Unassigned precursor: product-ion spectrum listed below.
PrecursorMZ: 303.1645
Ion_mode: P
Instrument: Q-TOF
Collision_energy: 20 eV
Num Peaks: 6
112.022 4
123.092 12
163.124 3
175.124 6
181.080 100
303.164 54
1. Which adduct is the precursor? [M+H]+
2. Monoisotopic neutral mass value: 302.1565
3. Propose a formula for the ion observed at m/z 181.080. C9H13N2S+
4. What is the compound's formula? C16H22N4S
5. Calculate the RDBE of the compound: 8
6. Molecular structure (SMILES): Cc1nc(CN2CCCC2c2nc3c([nH]2)CCCC3)cs1
